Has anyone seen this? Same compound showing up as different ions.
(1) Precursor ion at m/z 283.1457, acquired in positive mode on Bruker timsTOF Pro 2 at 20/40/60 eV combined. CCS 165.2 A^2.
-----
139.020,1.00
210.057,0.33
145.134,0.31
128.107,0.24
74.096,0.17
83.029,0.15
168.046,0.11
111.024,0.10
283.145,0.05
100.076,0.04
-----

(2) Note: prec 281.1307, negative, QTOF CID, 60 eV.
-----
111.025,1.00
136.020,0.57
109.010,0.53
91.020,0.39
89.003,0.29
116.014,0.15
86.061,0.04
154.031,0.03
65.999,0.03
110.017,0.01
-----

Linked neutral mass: 282.1384 from 283.1457 as [M+H]+, 282.1380 from 281.1307 as [M-H]-
formula	C14H19FN2O3
fragments	from the [M-H]- precursor, 136.020 C7H3FNO-; 111.025 C6H4FO-; 109.010 C6H2FO-; 91.020 C6H3O-; 89.003 C6HO-
smiles	CCN(CC)C(=O)CCNC(=O)c1ccc(F)cc1O
name	N,N-diethyl-3-[(4-fluoro-2-hydroxyphenyl)formamido]propanamide
